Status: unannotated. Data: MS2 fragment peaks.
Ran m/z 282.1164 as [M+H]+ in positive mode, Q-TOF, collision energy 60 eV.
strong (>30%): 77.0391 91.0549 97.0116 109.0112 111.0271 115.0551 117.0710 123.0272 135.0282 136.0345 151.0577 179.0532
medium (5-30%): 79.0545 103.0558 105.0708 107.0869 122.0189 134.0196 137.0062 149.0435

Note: [M+H]+ assumed; M = 282.1164 - 1.0073 = 281.1091 Da.
19 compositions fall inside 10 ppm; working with C14H19NO3S (+2.0 ppm; RDBE 6).
Fragments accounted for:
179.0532 C10H11OS+, loss of C4H9NO2
151.0577 C9H11S+, loss of C5H9NO3
136.0345 C8H8S+, loss of C6H12NO3
135.0282 C8H7S+, loss of C6H13NO3
123.0272 C7H7S+, loss of C7H13NO3
111.0271 C6H7S+, loss of C8H13NO3
97.0116 C5H5S+, loss of C9H15NO3
Pieces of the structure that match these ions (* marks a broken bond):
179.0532 *C(=O)c1csc2c1CCC(C)C2
151.0577 *c1csc2c1CCC(C)C2
136.0345 *c1csc2c1CCC(*)C2
135.0282 *c1csc2c1CCC(*)C2
Spectrum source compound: COC(=O)CCNC(=O)c1csc2c1CCC(C)C2, C14H19NO3S.
